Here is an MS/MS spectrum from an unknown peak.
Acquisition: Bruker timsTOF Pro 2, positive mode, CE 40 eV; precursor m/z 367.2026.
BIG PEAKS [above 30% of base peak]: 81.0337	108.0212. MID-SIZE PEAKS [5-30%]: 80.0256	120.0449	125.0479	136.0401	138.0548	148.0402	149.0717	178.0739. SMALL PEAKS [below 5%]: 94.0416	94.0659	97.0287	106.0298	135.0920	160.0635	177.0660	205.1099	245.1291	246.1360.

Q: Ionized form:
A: [M+H]+
Q: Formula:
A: C22H26N2O3
Q: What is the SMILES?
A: c1(COc2ccc(C)cc2C)ccc(C(=O)N(CCC#N)CC2CCC2)o1
